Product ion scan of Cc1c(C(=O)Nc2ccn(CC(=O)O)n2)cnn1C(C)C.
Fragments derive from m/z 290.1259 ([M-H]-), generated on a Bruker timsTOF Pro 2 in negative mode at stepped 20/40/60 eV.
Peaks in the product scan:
81.0447  15
123.0922  37
166.0984  100
191.0935  2
246.1361  91
290.1255  25
Collision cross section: 234.9
